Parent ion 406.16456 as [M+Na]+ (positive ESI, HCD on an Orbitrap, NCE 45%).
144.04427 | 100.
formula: C20H22FN5O2
smiles: c1cccn1-c1c(C(=O)N(C)CCCC(=O)NC)cnn1-c1ccccc1F
